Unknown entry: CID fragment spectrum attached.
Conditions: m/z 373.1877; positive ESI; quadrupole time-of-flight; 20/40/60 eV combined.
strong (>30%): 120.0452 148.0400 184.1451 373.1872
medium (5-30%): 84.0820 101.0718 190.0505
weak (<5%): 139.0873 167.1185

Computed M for [M+H]+: 373.1877 - 1.0073 = 372.1804
Candidate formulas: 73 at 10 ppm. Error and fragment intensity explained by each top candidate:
C12H24N10O2S 0.0 ppm, 100%
C19H24N4O4 +1.8 ppm, 100%
C14H25ClN8O2 +4.1 ppm, 100%
C13H25N8O3P +4.6 ppm, 100%
C17H21FN8O -4.9 ppm, 100%
Fragment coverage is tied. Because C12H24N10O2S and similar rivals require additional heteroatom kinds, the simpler C19H24N4O4 is chosen (+1.8 ppm; RDBE 10).
My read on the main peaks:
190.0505 C10H8NO3+, loss of C9H17N3O
184.1451 C9H18N3O+, loss of C10H7NO3
167.1185 C9H15N2O+, loss of C10H10N2O3
148.0400 C8H6NO2+, loss of C11H19N3O2
120.0452 C7H6NO+, loss of C12H19N3O3
101.0718 C4H9N2O+, loss of C15H16N2O3
84.0820 C5H10N+, loss of C14H15N3O4; tetrahydropyridinium (piperidine type)
Fragment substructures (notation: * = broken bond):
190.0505 *C(=O)CC1Oc2ccccc2NC1=O
184.1451 *N1CCC(N2CCCNC2=O)CC1
167.1185 *CCC(CC*)N1CCCNC1=O
148.0400 *C1Oc2ccccc2NC1=O
Note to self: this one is C(=O)(CC1Oc2ccccc2NC1=O)N1CCC(N2CCCNC2=O)CC1, C19H24N4O4.
